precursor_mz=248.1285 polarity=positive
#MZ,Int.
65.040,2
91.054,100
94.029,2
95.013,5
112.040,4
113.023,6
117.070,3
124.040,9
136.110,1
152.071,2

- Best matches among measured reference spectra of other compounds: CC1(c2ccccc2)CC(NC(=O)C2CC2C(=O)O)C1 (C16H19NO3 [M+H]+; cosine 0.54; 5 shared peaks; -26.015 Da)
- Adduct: [M+H]+
- Candidate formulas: C7H17N7OS (-1.2 ppm), C14H17NO3 (+1.5 ppm), C9H18ClN5O (+5.0 ppm), C7H14FN7O2 (+7.8 ppm), C12H14FN5 (-8.5 ppm); 9 CHNOPSFCl formulas within 10 ppm
- Which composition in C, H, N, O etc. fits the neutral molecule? C14H17NO3
- Precursor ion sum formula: C14H18NO3+
- Seeing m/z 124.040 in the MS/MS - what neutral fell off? C8H12O
- Please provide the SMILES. O=C(O)C1CC1C(=O)NCCCc1ccccc1
- Compound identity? 2-[(3-phenylpropyl)carbamoyl]cyclopropane-1-carboxylic acid
- Which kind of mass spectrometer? Bruker timsTOF Pro 2
- Energy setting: 40 eV
- Collision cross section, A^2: 153.1
